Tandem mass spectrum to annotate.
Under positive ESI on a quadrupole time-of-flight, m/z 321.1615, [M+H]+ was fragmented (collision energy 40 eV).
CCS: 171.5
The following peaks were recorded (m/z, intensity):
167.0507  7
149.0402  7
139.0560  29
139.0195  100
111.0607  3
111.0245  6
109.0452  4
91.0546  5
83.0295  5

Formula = C17H21FN2O3
Smiles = CCOc1c(F)cccc1C(=O)N1CCCC2C(=O)N(C)CC21
